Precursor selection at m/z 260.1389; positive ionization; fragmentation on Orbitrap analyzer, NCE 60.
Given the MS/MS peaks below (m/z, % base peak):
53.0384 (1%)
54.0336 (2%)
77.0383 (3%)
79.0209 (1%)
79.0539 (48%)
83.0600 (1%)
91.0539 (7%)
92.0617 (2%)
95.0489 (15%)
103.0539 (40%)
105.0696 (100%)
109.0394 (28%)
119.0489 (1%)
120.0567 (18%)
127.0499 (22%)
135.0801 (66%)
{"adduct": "[M+H]+", "neutral_mass": "259.1321", "precursor_ion": "C14H18N3O2+", "formula": "C14H17N3O2", "smiles": "COc1ccc(C(C)NC(=O)c2ccn(C)n2)cc1"}
